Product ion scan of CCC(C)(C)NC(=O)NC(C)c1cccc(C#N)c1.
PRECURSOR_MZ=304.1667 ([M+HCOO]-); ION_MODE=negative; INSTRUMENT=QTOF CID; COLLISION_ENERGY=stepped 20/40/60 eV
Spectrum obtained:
102.0355  100 C7H4N-
145.0758  21 C9H9N2-
156.0332  5 C9H4N2O-
171.0546  9
258.1619  42 C15H20N3O-
259.1557  4
CCS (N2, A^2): 176.7
